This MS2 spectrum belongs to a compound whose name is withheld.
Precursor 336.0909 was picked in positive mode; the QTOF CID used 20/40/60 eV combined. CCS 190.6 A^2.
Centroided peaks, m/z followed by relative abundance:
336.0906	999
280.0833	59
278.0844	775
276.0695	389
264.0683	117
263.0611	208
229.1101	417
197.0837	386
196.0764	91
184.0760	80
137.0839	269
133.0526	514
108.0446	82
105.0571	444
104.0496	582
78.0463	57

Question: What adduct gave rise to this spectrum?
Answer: [M+H]+
Question: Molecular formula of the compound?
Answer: C16H17NO5S
Question: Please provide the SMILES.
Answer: O=S(C)(=O)c1ccc(Oc2ccc(NC(=O)COC)cc2)cc1
Question: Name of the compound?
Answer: N-[4-(4-methanesulfonylphenoxy)phenyl]-2-methoxyacetamide
